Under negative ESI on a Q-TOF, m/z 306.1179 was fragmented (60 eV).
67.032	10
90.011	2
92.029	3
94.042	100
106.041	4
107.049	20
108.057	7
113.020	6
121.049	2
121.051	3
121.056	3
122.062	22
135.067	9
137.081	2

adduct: [M-H]-
neutral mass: 307.1245
candidate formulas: C6H17ClF3N9 (+1.4 ppm), C14H15F2N5O (+2.3 ppm), C9H21F3N3O3P (-6.8 ppm), C10H21ClF3N3O2 (-7.4 ppm); 29 CHNOPSFCl formulas within 10 ppm
formula: C14H15F2N5O
groups: urea; benzene ring; pyrimidine; aryl fluoride
smiles: CN(C)c1ncncc1NC(=O)NCc1cc(F)ccc1F
